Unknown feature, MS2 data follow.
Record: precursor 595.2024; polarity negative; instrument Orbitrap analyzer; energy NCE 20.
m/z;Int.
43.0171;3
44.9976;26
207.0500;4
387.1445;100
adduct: [M+HCOO]-
precursor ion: C28H35O14-
fragments: 387.1445 C21H23O7-; 44.9976 CHO2-
formula: C27H34O12
class: Lignans, neolignans and related compounds / Lignan glycosides
smiles: COc1ccc(CC2COC(=O)C2(O)Cc2ccc(OC3OC(CO)C(O)C(O)C3O)c(OC)c2)cc1OC
name: Tracheloside
